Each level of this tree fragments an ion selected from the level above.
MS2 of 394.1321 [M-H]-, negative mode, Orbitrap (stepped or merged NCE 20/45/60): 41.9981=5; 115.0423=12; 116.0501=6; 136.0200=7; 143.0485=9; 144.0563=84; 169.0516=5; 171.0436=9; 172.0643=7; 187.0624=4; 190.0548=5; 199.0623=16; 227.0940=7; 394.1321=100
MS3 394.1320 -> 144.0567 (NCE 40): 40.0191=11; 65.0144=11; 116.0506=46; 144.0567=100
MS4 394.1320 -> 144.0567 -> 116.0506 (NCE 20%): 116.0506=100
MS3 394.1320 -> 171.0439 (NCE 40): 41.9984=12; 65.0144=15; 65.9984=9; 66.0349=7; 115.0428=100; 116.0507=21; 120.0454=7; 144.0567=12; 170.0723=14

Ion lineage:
C20H17FN5O3- -(C12H11FN2O3)-> C8H6N3- -(N2)-> C8H6N-
C20H17FN5O3- -(C11H12FN2O2)-> C9H5N3O-
Q: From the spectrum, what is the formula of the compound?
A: C20H18FN5O3
Q: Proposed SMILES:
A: COc1ccc(C2=NOC(CNC(=O)c3cn[nH]c3-c3ccncc3)C2)cc1F
